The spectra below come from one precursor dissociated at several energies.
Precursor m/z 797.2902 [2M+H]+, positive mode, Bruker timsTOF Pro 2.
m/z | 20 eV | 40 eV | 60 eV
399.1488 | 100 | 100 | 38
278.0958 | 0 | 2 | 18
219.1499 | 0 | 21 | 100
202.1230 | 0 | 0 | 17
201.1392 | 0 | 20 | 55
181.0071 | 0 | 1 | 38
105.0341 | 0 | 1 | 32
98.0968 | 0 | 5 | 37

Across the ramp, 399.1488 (C20H23N4O3S+) is the base peak at the low end and 219.1499 (C13H19N2O+) at the high end.
1. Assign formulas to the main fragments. 399.1488 C20H23N4O3S+; 278.0958 C13H16N3O2S+; 219.1499 C13H19N2O+; 202.1230 C13H16NO+; 201.1392 C13H17N2+; 105.0341 C7H5O+; 98.0968 C6H12N+
2. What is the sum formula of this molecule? C20H22N4O3S
3. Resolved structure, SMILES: [nH]1cc(S(=O)(=O)N2CCCCC2CNC(=O)c2ccccc2)c2cccnc12
